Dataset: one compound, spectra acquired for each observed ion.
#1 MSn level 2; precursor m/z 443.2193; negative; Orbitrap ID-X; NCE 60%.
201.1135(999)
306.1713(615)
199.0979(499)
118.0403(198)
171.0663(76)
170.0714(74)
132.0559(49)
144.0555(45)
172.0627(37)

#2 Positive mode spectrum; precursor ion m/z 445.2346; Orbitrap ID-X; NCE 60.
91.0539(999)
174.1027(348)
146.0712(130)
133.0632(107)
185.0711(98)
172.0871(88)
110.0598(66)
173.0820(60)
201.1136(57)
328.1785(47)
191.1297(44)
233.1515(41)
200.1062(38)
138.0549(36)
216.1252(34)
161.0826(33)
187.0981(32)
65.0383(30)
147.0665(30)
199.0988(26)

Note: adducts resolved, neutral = 444.2266 from 443.2193 as [M-H]-; 444.2273 from 445.2346 as [M+H]+.
Question: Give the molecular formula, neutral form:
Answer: C25H28N6O2
Question: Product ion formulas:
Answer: from the [M-H]- precursor, 306.1713 C18H20N5-; 201.1135 C11H13N4-; 199.0979 C11H11N4-; 171.0663 C9H7N4-; 118.0403 C6H4N3-
Question: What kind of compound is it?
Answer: Organoheterocyclic compounds > Piperidines
Question: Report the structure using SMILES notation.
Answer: Cc1noc(C)c1CC(=O)N1CCCC2(C1)Nc1cccnc1N=C2NCc1ccccc1
